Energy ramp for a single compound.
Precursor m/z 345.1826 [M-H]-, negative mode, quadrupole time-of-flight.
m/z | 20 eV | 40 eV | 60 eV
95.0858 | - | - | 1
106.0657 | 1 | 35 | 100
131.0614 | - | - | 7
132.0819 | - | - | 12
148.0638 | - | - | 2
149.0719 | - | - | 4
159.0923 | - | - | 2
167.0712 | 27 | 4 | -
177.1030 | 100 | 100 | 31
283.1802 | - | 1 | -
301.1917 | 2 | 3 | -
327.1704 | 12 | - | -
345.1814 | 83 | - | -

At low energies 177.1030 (C10H13N2O-) dominates the spectrum; 106.0657 (C7H8N-) does so at high energies.
FORMULA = C19H26N2O4
SMILES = CCNC(=O)c1ccc(NC(=O)CC2(C(=O)O)CCCCC2)c(C)c1
